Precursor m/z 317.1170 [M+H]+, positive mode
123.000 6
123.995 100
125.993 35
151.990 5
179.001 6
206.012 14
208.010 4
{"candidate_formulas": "C16H17ClN4O (+2.0 ppm), C10H19ClF2N4O3 (-5.2 ppm), C14H21O6P (+6.8 ppm); 61 CHNOPSFCl formulas within 10 ppm", "formula": "C16H17ClN4O", "smiles": "O=C(c1cc(Cl)ccc1-n1cncn1)N1CC2CCCC2C1", "name": "1-{2-[(3aR,6aS)-octahydrocyclopenta[c]pyrrole-2-carbonyl]-4-chlorophenyl}-1H-1,2,4-triazole", "instrument": "Bruker timsTOF Pro 2", "collision_energy": "60 eV", "ccs": "170.9"}
